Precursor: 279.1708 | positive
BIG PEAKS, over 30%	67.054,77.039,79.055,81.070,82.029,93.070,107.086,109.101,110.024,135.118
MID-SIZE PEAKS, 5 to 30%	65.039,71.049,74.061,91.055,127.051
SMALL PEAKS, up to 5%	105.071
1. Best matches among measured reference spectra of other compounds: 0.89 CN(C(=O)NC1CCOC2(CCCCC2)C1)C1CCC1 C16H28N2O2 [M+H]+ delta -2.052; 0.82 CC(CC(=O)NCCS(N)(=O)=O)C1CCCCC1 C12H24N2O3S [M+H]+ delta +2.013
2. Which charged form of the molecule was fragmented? [M+H]+
3. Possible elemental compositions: C8H22N8OS (-0.7 ppm), C15H22N2O3 (+1.7 ppm), C15H22F4 (-8.1 ppm); 12 CHNOPSFCl formulas within 10 ppm
4. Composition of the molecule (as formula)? C15H22N2O3
5. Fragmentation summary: 110.024 C5H4NO2+; 107.086 C8H11+; 93.070 C7H9+; 79.055 C6H7+; 67.054 C5H7+
6. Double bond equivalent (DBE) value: 6
7. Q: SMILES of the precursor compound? O=C(Cc1ccon1)NC1CCOC2(CCCCC2)C1
8. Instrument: Bruker timsTOF Pro 2
9. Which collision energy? 40 eV
10. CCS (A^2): 163.0
